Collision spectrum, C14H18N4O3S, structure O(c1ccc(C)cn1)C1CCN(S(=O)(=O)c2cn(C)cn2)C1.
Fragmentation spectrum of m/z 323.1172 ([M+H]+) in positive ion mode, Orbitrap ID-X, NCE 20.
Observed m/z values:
strong (>30%): 214.064 323.117
medium (5-30%): 131.027 162.091 110.060 150.103 113.017
weak (<5%): 129.012 150.091 163.017 68.049
